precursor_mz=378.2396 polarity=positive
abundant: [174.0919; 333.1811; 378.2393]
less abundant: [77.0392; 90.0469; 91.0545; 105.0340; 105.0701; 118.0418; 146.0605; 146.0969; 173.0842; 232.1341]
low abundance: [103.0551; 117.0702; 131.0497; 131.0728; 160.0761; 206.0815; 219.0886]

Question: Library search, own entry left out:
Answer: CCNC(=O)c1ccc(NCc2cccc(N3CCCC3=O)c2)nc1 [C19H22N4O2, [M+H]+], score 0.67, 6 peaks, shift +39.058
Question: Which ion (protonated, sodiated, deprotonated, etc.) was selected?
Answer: [M+H]+
Question: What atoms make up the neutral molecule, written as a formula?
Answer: C20H31N3O4
Question: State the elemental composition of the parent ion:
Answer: C20H32N3O4+
Question: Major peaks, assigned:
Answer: 333.1811 C18H25N2O4+; 232.1341 C14H18NO2+; 174.0919 C11H12NO+; 173.0842 C11H11NO+; 146.0969 C10H12N+; 146.0605 C9H8NO+; 105.0340 C7H5O+; 91.0545 C7H7+
Question: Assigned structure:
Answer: CC1CN(Cc2ccc(C(=O)N(CCN(C)C)CC(=O)O)cc2)CC(C)O1
Question: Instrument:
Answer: Bruker timsTOF Pro 2
Question: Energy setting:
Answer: stepped 20/40/60 eV
Question: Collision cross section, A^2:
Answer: 200.0
